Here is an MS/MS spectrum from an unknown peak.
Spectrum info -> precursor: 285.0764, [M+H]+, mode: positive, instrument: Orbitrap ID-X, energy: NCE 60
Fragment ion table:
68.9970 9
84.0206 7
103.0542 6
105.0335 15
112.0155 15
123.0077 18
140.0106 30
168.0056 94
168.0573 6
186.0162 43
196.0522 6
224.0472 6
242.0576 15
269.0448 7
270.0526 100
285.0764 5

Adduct [M+H]+ -> M = 285.0764 - 1.0073 = 284.0691 Da
Formula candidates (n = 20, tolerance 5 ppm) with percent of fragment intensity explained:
C8H14ClFN4O4 +1.3 ppm, 75%
C13H13FO6 -1.7 ppm, 63%
C7H14FN4O5P +1.9 ppm, 78%
C16H12O5 +2.3 ppm, 89%
C14H14F2O2S +3.1 ppm, 87%
Result: C16H12O5 (+2.3 ppm, RDBE 11). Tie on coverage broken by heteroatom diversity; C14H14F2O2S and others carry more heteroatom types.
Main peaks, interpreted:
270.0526 C15H10O5+, loss of a methyl radical (CH3)
269.0448 C15H9O5+, loss of CH4
242.0576 C14H10O4+, loss of C2H3O
224.0472 C14H8O3+, loss of C2H5O2
Chemical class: Flavonoids / O-methylated flavonoids
We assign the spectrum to Negletein, formula C16H12O5, SMILES c1ccccc1-c1cc(=O)c2c(O)c(O)c(OC)cc2o1.
